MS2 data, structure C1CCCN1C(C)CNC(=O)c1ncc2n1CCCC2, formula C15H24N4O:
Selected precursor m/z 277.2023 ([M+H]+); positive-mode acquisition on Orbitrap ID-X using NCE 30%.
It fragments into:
206.1289; 100 "C11H16N3O+"
277.2027; 15 "C15H25N4O+"
123.0916; 14 "C7H11N2+"
112.1119; 5 "C7H14N+"
155.1178; 4 "C8H15N2O+"
